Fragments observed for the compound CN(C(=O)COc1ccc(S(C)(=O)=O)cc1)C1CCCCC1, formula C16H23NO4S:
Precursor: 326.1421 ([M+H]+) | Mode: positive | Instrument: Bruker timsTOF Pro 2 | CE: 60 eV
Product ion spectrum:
78.047 100
107.049 83
106.042 71
155.017 61
77.039 54
183.023 53
79.055 34
109.011 34
185.027 32
91.055 26
105.035 25
108.057 23
